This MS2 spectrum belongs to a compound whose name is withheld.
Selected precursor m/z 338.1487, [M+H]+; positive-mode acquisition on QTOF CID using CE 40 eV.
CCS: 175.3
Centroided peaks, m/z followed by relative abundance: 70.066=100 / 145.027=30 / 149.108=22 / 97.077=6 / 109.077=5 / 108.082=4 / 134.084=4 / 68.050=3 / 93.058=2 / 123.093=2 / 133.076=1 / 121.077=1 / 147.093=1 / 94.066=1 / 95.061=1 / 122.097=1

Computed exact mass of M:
337.1402
Ion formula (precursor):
C17H19F3N3O+
Propose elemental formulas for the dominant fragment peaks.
145.027 C7H4F3+, 134.084 C8H10N2+, 97.077 C5H9N2+, 70.066 C4H8N+
Calculated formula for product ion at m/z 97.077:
C5H9N2+
Single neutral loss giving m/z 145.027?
C10H15N3O
Diagnostic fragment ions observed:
70.066 = pyrrolinium (proline/pyrrolidine immonium)
Chemical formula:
C17H18F3N3O
Total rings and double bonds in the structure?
9
Please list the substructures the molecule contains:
amide, benzene ring, pyrrolidine, pyrazole, aryl fluoride
Tentative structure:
Cc1n[nH]c(C)c1C1CCCN1C(=O)Cc1cc(F)c(F)cc1F
Assigned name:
1-[2-(3,5-dimethyl-1H-pyrazol-4-yl)pyrrolidin-1-yl]-2-(2,4,5-trifluorophenyl)ethan-1-one
